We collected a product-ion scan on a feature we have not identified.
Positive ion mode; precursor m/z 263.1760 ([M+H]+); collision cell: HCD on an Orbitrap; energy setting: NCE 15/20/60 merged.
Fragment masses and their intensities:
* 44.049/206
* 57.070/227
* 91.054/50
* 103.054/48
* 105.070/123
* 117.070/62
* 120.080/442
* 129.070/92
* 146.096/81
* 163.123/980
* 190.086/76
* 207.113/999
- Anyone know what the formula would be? C15H22N2O2
- Structural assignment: CC(C)(C)OC(=O)N1CCNC(c2ccccc2)C1
